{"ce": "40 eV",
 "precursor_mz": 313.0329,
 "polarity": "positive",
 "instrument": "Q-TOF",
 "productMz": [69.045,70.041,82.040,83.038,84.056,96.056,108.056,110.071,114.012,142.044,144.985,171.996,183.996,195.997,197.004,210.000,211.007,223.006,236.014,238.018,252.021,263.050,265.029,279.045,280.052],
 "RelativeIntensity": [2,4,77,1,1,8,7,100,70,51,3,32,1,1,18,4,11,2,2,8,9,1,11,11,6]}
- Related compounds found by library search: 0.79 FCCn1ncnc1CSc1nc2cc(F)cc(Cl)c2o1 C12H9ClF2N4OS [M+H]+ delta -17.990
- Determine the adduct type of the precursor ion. [M+H]+
- Which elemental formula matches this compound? C12H10ClFN4OS
- Interpreted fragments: 142.044 C5H8N3S+; 114.012 C3H4N3S+; 110.071 C5H8N3+; 96.056 C4H6N3+; 82.040 C3H4N3+
- Proposed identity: 7-chloro-2-{[(1-ethyl-1H-1,2,4-triazol-5-yl)methyl]sulfanyl}-5-fluoro-1,3-benzoxazole
- Proposed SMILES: n1c(SCc2ncnn2CC)oc2c(Cl)cc(F)cc12
